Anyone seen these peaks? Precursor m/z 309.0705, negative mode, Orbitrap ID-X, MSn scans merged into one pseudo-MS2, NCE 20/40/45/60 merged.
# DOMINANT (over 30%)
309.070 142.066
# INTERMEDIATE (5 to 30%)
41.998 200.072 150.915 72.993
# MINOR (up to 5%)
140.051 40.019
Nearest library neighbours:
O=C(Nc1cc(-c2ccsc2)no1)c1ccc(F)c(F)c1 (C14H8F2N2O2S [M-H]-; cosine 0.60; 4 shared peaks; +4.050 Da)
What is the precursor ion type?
[M-H]-
What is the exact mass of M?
310.0776
What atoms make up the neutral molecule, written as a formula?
C17H14N2O2S
Note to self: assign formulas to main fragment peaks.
142.066 C10H8N-, 140.051 C10H6N-, 41.998 CNO-
Determine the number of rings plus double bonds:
12
What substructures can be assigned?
amide, benzene ring, thiophene
Which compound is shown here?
1-PHENYL-N-[3-(THIOPHEN-3-YL)-1,2-OXAZOL-5-YL]CYCLOPROPANE-1-CARBOXAMIDE
Predicted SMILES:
C(=O)(Nc1cc(-c2ccsc2)no1)C1(c2ccccc2)CC1
